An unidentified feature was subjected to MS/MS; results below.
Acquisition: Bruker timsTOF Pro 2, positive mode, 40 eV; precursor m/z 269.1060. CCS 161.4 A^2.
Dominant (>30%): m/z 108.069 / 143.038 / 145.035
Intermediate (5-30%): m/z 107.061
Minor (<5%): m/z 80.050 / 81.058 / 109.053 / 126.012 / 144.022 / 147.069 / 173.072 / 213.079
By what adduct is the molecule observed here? [M+H]+. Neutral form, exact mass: 268.0979. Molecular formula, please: C13H17ClN2O2. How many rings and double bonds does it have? 6. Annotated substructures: amide; benzene ring; aryl chloride. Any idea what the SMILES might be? CCCC(=O)Nc1ccc(Cl)c(NC(=O)CC)c1.
